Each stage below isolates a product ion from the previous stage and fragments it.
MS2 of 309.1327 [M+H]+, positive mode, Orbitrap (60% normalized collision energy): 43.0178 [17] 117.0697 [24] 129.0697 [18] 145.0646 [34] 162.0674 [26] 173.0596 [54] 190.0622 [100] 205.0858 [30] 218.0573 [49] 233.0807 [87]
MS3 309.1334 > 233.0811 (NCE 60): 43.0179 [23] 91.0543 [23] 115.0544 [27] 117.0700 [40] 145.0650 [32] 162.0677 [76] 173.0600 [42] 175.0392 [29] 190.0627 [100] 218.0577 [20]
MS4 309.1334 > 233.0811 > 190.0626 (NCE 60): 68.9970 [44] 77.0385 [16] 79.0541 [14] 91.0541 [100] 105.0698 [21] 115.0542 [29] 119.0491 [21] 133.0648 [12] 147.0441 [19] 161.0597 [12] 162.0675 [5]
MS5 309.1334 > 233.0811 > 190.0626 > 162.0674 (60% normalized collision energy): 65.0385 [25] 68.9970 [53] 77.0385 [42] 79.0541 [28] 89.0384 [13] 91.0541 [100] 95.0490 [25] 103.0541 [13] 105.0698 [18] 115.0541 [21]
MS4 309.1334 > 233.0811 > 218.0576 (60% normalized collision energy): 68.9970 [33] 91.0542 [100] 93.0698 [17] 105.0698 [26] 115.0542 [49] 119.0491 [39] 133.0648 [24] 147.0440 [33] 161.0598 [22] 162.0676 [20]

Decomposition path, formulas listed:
C16H21O6+ -(C3H8O2)-> C13H13O4+ -(C2H3O)-> C11H10O3+ -(CO)-> C10H10O2+
C16H21O6+ -(C3H8O2)-> C13H13O4+ -(CH3)-> C12H10O4+
Formula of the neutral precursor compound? C16H20O6
Suggested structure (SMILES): COCCOCCc1c(C)c2cc(OC)c(O)cc2oc1=O
